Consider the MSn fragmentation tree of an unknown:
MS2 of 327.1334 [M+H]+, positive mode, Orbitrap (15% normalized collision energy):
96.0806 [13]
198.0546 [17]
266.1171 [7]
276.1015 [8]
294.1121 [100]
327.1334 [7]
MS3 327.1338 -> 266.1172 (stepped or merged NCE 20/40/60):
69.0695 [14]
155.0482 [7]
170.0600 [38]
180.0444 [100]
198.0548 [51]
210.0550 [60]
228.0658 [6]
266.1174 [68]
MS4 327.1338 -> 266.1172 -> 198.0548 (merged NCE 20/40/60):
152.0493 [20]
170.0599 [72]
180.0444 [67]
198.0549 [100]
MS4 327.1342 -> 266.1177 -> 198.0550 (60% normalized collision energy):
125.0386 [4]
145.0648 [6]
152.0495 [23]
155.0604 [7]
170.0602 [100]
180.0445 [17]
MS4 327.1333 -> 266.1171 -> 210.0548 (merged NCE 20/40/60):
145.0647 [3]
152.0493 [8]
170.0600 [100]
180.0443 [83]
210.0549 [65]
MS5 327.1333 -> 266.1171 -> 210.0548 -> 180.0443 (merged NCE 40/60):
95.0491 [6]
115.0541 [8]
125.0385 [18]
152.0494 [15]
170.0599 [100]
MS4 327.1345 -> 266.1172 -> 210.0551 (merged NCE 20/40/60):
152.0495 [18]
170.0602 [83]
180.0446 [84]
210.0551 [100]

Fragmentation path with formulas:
C18H19N2O4+ -(CH3NO2)-> C17H16NO2+ -(C5H8)-> C12H8NO2+
C18H19N2O4+ -(CH3NO2)-> C17H16NO2+ -(C5H8)-> C12H8NO2+
C18H19N2O4+ -(CH3NO2)-> C17H16NO2+ -(C4H8)-> C13H8NO2+ -(CH2O)-> C12H6NO+
What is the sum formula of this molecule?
C18H18N2O4
Ontology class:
Isoquinolones and derivatives
Name:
scriptaid
Compound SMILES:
O=C(CCCCCN1C(=O)c2cccc3cccc(c23)C1=O)NO
